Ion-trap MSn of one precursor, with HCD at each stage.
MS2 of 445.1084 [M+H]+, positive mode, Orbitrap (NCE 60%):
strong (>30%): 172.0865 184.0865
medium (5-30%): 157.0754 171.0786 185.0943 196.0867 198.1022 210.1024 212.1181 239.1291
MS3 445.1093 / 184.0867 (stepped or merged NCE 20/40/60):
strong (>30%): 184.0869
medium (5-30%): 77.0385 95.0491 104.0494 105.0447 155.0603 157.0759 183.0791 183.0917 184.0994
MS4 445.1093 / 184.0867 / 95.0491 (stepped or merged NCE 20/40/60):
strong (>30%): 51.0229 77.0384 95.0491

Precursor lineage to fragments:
C21H22ClN4O3S+, minus C10H12ClNO3S gives C11H10N3+
Formula: C21H21ClN4O3S
Smiles: COc1ccc(Cl)cc1S(=O)(=O)N1CCN(c2ccc(-c3ccccc3)nn2)CC1
